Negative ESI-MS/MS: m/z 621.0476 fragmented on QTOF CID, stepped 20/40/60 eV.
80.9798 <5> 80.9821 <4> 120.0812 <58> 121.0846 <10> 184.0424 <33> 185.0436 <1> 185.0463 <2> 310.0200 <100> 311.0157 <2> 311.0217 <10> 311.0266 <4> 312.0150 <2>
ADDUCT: [2M-H]-
FORMULA: C13H13NO4S2
GROUPS: carboxylic acid, aniline nitrogen, sulfonamide, benzene ring, thiophene
SMILES: Cc1cccc(NS(=O)(=O)c2cc(C(=O)O)cs2)c1C
